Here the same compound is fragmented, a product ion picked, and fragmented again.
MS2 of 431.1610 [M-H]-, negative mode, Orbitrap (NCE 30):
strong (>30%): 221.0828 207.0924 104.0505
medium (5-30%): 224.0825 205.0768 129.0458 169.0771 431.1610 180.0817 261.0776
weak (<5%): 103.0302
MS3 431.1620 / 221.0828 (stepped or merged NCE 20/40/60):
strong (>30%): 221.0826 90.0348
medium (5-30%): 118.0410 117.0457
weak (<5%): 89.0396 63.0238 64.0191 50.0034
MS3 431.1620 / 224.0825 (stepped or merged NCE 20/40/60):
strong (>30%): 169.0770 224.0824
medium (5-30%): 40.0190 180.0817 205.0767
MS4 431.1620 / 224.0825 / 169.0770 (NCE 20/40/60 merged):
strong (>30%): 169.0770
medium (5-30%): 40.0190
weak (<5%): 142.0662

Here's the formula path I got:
C26H19N6O-, minus C13H10N2O gives C13H9N4-
1. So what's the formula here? C26H20N6O
2. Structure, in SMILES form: c1cnccc1-c1nnn(CC(=O)Nc2ccc(-c3ccccc3)cn2)c1-c1ccccc1
3. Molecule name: IWP-O1
